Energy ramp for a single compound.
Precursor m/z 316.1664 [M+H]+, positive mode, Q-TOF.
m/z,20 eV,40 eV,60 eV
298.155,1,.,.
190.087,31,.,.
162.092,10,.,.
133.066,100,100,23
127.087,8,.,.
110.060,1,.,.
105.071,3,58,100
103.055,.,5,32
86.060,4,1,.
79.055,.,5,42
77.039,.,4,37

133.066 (C9H9O+) dominates at low energy and 105.071 (C8H9+) at high energy.
Q: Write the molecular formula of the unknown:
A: C17H21N3O3
Q: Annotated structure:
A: O=C(NCC(=O)N(C)c1c(C)noc1C)c1cc(C)cc(C)c1
Q: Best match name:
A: N-(3,5-dimethyl-1,2-oxazol-4-yl)-2-[(3,5-dimethylphenyl)formamido]-N-methylacetamide
